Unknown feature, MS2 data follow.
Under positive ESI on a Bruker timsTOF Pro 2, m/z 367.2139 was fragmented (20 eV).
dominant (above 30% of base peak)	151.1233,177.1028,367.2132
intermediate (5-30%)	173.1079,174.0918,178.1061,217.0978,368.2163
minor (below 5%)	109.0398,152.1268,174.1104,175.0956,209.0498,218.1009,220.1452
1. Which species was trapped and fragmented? [M+H]+
2. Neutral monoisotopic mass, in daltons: 366.2056
3. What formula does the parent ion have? C21H27N4O2+
4. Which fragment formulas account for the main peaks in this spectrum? 217.0978 C12H13N2O2+, 177.1028 C10H13N2O+, 151.1233 C9H15N2+
5. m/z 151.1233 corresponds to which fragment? C9H15N2+
6. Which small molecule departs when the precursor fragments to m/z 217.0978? C9H14N2
7. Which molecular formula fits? C21H26N4O2
8. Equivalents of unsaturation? 11
9. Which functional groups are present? amide; lactam; benzene ring; pyrazole
10. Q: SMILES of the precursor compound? C1(n2ncc(C(=O)NCCN3CCc4ccccc4C3=O)c2C)CCCC1
